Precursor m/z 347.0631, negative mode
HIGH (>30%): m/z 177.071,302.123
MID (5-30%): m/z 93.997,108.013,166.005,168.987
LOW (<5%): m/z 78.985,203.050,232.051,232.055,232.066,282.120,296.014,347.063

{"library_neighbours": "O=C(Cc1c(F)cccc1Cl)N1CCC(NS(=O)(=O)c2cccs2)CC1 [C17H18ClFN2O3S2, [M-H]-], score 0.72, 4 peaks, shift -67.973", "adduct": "[M-H]-", "candidate_formulas": "C15H11ClF2N6 (+0.6 ppm), C14H18ClFN2O3S (-2.0 ppm), C11H17F4N2O2PS (+5.5 ppm), C18H12N4O2S (+6.5 ppm), C13H18ClF4O2P (+10.0 ppm); 116 CHNOPSFCl formulas within 10 ppm", "formula": "C14H18ClFN2O3S", "fragments": "166.005 C8H5ClNO-, 108.013 C2H6NO2S-, 93.997 CH4NO2S-", "smiles": "CNS(=O)(=O)CC1CCCN1C(=O)Cc1c(F)cccc1Cl", "instrument": "Bruker timsTOF Pro 2", "collision_energy": "20 eV", "ccs": "179.9"}
